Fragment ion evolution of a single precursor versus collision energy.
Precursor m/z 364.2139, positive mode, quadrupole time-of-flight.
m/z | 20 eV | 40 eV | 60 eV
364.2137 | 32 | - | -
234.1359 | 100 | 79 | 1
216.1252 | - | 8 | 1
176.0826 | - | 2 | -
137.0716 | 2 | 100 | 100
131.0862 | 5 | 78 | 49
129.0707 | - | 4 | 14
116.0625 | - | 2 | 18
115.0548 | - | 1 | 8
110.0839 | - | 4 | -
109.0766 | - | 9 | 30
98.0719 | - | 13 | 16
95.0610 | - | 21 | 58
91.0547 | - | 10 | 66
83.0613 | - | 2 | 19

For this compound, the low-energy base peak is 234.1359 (C11H16N5O+) and the high-energy base peak is 137.0716 (C7H9N2O+).
Adduct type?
[M+H]+
List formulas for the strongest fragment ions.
234.1359 C11H16N5O+, 137.0716 C7H9N2O+, 131.0862 C10H11+, 129.0707 C10H9+, 116.0625 C9H8+, 109.0766 C6H9N2+, 98.0719 C4H8N3+, 95.0610 C5H7N2+
Candidate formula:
C21H25N5O
Molecule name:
N-[4-methyl-1-(1,2,3,4-tetrahydronaphthalen-1-yl)-1H-pyrazol-5-yl]-3-(1-methyl-1H-imidazol-5-yl)propanamide
SMILES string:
Cc1cnn(C2CCCc3ccccc32)c1NC(=O)CCc1cncn1C
